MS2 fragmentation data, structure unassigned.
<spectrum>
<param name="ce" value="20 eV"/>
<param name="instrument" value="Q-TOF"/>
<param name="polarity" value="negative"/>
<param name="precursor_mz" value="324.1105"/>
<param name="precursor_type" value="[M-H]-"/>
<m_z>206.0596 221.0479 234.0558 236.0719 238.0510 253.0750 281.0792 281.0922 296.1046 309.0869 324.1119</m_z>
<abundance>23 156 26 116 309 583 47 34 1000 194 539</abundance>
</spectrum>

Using [M-H]-, the arithmetic 324.1105 + 1.0073 gives 325.1178 Da for M.
How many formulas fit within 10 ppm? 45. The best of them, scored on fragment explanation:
C16H15N5O3 +0.9 ppm, 100%
C8H16F5N5O3 +1.4 ppm, 100%
C11H18F3N5OS -2.0 ppm, 100%
C10H16N9O2P +4.1 ppm, 100%
Tie-break: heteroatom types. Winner C16H15N5O3 (+0.9 ppm, RDBE 12); runner-up C8H16F5N5O3 needs more element kinds.
MS2 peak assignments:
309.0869 C15H11N5O3-, loss of a methyl radical (CH3)
238.0510 C14H8NO3-, loss of C2H6N4
236.0719 C15H10NO2-, loss of CH4N4O
The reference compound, COc1cccc(C(=O)Nc2cccc(-c3nnn[nH]3)c2)c1OC, has the formula C16H15N5O3.
